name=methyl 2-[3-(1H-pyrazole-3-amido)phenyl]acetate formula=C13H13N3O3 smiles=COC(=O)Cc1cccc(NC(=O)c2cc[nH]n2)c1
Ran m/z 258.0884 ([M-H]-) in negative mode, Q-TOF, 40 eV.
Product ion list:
ions = [(67.0299, 13, "C3H3N2-"), (105.0583, 25, "C7H7N-"), (129.0593, 4), (158.0245, 100, "C9H4NO2-"), (188.0721, 10)]
Ion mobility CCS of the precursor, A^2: 164.8
